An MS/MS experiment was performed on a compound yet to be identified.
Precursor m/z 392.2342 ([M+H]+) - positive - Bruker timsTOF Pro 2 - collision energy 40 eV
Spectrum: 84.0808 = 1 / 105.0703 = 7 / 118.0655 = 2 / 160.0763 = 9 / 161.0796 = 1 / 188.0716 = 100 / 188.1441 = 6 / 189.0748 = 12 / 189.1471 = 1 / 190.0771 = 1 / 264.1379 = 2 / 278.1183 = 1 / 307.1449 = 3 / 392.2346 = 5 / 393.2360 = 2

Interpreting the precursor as [M+H]+ gives M = 392.2342 - 1.0073, i.e. 391.2269 Da.
We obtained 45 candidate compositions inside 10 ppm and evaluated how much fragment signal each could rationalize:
C21H30FN3O3 -0.5 ppm, 84%
C15H31FN7O2P +2.1 ppm, 87%
C14H30FN9OS -2.3 ppm, 86%
C24H29N3O2 +2.4 ppm, 87%
Rather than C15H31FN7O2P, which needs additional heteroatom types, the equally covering C24H29N3O2 is selected (+2.4 ppm, RDBE 12).
Top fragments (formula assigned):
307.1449 C19H19N2O2+, loss of piperidine (C5H11N)
188.1441 C13H18N+, loss of C11H12N2O2
188.0716 C11H10NO2+, loss of C13H20N2
160.0763 C10H10NO+, loss of C14H20N2O
105.0703 C8H9+, loss of C16H21N3O2
The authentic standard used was 3-(2-oxopyrrolidin-1-yl)-N-({2-[(piperidin-1-yl)methyl]phenyl}methyl)benzamide, C24H29N3O2, SMILES N(Cc1ccccc1CN1CCCCC1)C(=O)c1cccc(N2CCCC2=O)c1.
